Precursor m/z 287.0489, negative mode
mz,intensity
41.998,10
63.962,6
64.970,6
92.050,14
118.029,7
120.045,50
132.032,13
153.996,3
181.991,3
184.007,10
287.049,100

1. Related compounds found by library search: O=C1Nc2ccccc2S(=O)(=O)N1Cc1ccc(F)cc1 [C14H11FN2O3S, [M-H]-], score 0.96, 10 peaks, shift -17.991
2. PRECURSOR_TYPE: [M-H]-
3. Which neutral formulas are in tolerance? C11H10F2N2O5 (+1.4 ppm), C12H14F2N2S2 (-1.6 ppm), C9H12F4N2O2S (+2.1 ppm), C14H12N2O3S (-2.4 ppm), C16H13ClO3 (+3.0 ppm); 26 CHNOPSFCl formulas within 5 ppm
4. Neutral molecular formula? C14H12N2O3S
5. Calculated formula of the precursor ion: C14H11N2O3S-
6. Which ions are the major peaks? 184.007 C7H6NO3S-; 132.032 C7H4N2O-; 120.045 C7H6NO-; 118.029 C7H4NO-; 92.050 C6H6N-; 64.970 HO2S-; 63.962 O2S-; 41.998 CNO-
7. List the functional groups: sulfonamide, urea, benzene ring
8. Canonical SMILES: c1cccc2c1NC(=O)N(Cc1ccccc1)S2(=O)=O
9. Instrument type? Orbitrap ID-X
10. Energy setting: stepped or merged NCE 20/45/60
